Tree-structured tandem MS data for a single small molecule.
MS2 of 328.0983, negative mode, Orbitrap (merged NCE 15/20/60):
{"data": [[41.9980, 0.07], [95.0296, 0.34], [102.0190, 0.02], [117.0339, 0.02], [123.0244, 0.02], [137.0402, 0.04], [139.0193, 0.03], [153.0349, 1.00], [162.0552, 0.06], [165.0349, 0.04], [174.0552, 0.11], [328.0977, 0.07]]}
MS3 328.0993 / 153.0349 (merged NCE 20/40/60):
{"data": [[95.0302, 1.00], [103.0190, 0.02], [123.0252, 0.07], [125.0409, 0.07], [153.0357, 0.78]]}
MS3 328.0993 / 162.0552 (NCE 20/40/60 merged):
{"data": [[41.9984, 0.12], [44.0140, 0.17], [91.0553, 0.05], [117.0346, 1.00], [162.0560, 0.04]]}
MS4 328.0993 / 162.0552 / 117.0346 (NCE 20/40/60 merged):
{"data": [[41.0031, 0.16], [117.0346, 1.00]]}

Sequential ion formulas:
C18H15FNO4-, minus C9H7FO2 gives C9H8NO2-, minus CH3NO gives C8H5O-
{"adduct": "[M-H]-", "formula": "C18H16FNO4", "smiles": "O=C(Cc1ccccc1)NCC(=O)OCC(=O)c1ccc(F)cc1", "name": "2-(4-fluorophenyl)-2-oxoethyl [(phenylacetyl)amino]acetate"}
